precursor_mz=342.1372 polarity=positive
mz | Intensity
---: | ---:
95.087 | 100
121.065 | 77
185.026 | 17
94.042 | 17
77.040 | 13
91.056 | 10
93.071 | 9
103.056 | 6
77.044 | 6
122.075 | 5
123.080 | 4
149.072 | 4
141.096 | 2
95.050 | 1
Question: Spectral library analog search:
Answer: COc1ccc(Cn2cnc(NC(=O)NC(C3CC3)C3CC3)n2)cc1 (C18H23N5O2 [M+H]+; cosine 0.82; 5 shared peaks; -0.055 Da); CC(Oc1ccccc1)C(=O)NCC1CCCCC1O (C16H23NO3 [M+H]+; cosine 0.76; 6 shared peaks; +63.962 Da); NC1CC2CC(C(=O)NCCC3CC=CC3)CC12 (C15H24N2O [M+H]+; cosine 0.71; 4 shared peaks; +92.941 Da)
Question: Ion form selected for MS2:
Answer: [M+H]+
Question: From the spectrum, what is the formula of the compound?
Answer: C16H23NO5S
Question: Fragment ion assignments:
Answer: 185.026 C8H9O3S+, 121.065 C8H9O+, 95.087 C7H11+, 94.042 C6H6O+, 77.040 C6H5+
Question: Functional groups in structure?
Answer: carboxylic acid, sulfonamide, benzene ring
Question: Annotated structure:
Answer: CCOc1cccc(S(=O)(=O)NCC2CCC(C(=O)O)CC2)c1
Question: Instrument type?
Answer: Bruker timsTOF Pro 2
Question: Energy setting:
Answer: 40 eV
Question: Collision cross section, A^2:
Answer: 190.6
